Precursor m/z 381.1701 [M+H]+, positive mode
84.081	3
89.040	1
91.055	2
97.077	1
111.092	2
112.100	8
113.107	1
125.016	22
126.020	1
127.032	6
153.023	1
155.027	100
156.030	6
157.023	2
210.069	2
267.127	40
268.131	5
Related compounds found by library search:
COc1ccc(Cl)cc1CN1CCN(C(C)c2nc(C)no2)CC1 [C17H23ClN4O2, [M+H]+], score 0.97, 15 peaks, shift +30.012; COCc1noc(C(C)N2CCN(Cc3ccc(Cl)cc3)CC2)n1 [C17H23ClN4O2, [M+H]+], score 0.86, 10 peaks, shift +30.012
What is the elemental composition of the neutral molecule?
C18H25ClN4O3
Inferred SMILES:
COCc1noc(C(C)N2CCN(Cc3cc(Cl)ccc3OC)CC2)n1
Instrument:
Bruker timsTOF Pro 2
CE:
40 eV
CCS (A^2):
189.7
